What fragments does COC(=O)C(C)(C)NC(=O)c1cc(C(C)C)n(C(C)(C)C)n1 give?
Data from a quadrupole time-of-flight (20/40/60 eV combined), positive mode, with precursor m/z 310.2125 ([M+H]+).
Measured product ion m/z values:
- S, > 30 %: 137.072 [C7H9N2O+]; 194.129 [C10H16N3O+]
- M, 5–30 %: 122.048; 222.124 [C11H16N3O2+]; 254.151 [C12H20N3O3+]
- W, ≤ 5 %: 94.053; 136.087 [C7H10N3+]; 310.213 [C16H28N3O3+]
